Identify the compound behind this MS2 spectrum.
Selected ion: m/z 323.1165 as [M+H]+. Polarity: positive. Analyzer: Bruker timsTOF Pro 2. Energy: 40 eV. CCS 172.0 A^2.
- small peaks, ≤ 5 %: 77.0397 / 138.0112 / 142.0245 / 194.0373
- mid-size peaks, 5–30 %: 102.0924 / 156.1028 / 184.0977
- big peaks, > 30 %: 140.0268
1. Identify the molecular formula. C16H19ClN2O3
2. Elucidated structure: O=C(C1CC(=O)N(c2ccccc2Cl)C1)N1CCCOCC1
